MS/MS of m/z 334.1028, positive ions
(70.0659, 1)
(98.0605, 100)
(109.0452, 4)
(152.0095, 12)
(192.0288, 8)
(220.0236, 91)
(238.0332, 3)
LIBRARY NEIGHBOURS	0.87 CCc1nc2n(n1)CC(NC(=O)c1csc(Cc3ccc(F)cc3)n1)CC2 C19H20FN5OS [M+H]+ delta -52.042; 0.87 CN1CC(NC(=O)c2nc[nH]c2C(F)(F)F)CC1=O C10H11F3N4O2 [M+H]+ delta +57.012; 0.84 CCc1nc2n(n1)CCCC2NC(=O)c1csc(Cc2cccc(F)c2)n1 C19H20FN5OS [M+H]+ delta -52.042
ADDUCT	[M+H]+
FORMULA	C16H16FN3O2S
PRECURSOR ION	C16H17FN3O2S+
FRAGMENTS	220.0236 C11H7FNOS+, 192.0288 C10H7FNS+, 109.0452 C7H6F+, 98.0605 C5H8NO+
DIAGNOSTIC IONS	109.0452 = fluorobenzyl
SMILES	C1(=O)CC(NC(=O)c2csc(Cc3ccccc3F)n2)CN1C
NAME	2-[(2-fluorophenyl)methyl]-N-(1-methyl-5-oxopyrrolidin-3-yl)-1,3-thiazole-4-carboxamide
INSTRUMENT	Bruker timsTOF Pro 2
COLLISION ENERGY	40 eV
CCS	181.9
